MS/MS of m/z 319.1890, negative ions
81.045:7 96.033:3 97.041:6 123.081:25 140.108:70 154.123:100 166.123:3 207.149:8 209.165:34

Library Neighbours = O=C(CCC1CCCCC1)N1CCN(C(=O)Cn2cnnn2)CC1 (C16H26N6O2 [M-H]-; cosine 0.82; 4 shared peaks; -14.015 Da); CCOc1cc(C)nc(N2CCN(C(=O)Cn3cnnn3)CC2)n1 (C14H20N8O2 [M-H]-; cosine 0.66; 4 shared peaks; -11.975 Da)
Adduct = [M-H]-
Formula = C15H24N6O2
Smiles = O=C(CC1CCCCC1)N1CCN(C(=O)Cn2cnnn2)CC1
Name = 1-[4-(2-cyclohexylacetyl)piperazin-1-yl]-2-(1H-1,2,3,4-tetrazol-1-yl)ethan-1-one
Instrument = Bruker timsTOF Pro 2
Collision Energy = 40 eV
Ccs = 188.9
